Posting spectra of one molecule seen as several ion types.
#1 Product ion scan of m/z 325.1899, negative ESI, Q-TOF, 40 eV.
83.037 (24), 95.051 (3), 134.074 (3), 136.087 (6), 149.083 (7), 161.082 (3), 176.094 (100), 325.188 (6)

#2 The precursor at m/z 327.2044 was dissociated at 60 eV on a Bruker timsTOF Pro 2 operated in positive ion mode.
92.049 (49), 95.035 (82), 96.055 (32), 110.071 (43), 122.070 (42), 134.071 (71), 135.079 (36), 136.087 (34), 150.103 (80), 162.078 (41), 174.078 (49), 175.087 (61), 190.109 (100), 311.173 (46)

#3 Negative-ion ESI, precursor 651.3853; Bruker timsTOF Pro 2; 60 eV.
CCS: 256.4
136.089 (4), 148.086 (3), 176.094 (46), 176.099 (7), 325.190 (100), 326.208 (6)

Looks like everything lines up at 326.1972 from 325.1899 as [M-H]-, 326.1971 from 327.2044 as [M+H]+, 326.1963 from 651.3853 as [2M-H]- neutral.
1. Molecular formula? C16H22N8
2. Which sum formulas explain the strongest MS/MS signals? from the [M+H]+ precursor, 190.109 C9H12N5+; 175.087 C8H9N5+; 174.078 C8H8N5+; 150.103 C8H12N3+; 134.071 C7H8N3+
3. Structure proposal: C1(c2n[nH]c(C)n2)CCCN(c2cc(C(C)C)nc3ncnn23)C1
